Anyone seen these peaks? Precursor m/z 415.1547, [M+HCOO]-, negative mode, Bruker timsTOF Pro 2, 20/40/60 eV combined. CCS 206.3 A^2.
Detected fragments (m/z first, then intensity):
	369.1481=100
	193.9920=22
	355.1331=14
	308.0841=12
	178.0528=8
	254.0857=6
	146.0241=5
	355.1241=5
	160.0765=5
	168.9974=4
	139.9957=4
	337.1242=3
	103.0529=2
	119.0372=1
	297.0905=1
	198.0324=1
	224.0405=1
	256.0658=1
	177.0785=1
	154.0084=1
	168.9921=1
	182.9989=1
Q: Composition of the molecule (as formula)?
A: C17H26N2O5S
Q: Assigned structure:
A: CCC(=O)NCc1cc(S(=O)(=O)N(C)CC2CCOC2)ccc1OC
